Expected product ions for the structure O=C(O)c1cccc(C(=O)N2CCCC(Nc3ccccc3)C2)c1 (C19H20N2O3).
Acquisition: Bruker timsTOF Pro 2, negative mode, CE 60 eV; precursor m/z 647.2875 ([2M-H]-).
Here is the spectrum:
strong (over 30%): [323.1403 [C19H19N2O3-], 279.1505 [C18H19N2O-], 120.0460 [C7H6NO-], 92.0510 [C6H6N-]]
medium (5 to 30%): [186.0941 [C12H12NO-], 173.1090 [C11H13N2-], 146.0612 [C9H8NO-], 134.0617 [C8H8NO-]]
